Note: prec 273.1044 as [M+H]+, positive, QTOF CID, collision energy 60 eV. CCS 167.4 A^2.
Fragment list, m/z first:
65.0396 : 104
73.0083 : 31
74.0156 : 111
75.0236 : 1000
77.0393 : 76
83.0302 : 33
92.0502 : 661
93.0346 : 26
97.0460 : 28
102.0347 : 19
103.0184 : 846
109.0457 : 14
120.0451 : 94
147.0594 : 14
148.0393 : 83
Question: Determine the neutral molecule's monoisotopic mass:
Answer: 272.0961
Question: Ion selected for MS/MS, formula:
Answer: C15H14FN2O2+
Question: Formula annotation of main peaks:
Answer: 148.0393 C8H6NO2+, 74.0156 C6H2+
Question: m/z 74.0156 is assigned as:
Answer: C6H2+
Question: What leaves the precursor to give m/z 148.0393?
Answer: C7H8FN
Question: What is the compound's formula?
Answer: C15H13FN2O2
Question: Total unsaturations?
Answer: 10
Question: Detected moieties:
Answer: amide, benzene ring, aryl fluoride
Question: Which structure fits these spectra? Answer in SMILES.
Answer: Cc1ccc(NC(=O)c2cccc(C(N)=O)c2)cc1F
